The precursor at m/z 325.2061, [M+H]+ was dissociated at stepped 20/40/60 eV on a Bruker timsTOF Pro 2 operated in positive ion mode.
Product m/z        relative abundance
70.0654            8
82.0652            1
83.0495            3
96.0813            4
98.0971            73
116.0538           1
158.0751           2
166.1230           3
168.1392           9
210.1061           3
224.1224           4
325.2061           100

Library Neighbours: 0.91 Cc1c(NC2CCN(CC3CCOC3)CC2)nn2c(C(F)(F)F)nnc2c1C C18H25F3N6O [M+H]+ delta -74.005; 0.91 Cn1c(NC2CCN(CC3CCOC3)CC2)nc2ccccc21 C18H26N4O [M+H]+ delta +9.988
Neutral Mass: 324.1984
Formula: C16H28N4OS
Precursor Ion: C16H29N4OS+
Groups: tertiary amine, piperidine
Smiles: CC(C)Cc1nsc(NC2CCN(CC3CCOC3)CC2)n1
Name: N-[3-(2-methylpropyl)-1,2,4-thiadiazol-5-yl]-1-[(oxolan-3-yl)methyl]piperidin-4-amine
